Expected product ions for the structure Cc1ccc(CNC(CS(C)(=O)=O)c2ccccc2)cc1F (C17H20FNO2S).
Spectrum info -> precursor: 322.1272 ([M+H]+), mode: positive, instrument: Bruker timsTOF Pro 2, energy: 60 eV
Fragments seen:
+++ (above 30% of base peak): 104.0623 [C8H8+], 123.0611 [C8H8F+], 103.0545 [C8H7+], 77.0387 [C6H5+], 78.0464 [C6H6+]
++ (5-30%): 91.0542 [C7H7+], 97.0448 [C6H6F+]
+ (below 5%): 102.0466 [C8H6+], 121.0451 [C8H6F+], 101.0389 [C8H5+], 95.0292 [C6H4F+], 78.9851 [CH3O2S+]
